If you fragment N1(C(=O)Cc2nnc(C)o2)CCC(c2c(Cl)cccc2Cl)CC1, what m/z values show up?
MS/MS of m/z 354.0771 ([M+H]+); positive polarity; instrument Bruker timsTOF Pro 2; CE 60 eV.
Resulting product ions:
115.0548 -> I=187 / 123.0001 -> I=63 / 128.0626 -> I=293 / 141.0703 -> I=210 / 142.0779 -> I=387 / 143.0859 -> I=789 / 149.0158 -> I=156 / 150.0234 -> I=255 / 158.9767 -> I=1000 / 163.0314 -> I=296 / 178.0554 -> I=142 / 184.9922 -> I=107
Ion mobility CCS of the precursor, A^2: 183.2
